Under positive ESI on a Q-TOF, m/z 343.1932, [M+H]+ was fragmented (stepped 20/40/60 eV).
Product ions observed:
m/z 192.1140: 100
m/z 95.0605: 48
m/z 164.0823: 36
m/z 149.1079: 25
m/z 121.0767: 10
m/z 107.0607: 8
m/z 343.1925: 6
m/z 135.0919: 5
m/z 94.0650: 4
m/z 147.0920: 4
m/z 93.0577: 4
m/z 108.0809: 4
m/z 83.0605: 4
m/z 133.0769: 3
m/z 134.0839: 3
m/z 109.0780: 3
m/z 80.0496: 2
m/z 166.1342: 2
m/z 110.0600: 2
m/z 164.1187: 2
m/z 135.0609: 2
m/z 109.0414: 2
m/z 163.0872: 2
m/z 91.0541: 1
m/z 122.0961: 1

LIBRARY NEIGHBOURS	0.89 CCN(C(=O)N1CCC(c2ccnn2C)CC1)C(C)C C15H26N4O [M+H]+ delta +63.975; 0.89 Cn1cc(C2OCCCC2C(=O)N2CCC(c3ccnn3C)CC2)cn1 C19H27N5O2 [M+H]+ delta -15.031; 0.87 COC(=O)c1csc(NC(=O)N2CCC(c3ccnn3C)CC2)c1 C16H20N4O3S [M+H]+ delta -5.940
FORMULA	C19H23FN4O
PRECURSOR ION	C19H24FN4O+
SMILES	Cc1n[nH]cc1C1CCN(C(=O)NC2CC2c2cccc(F)c2)CC1
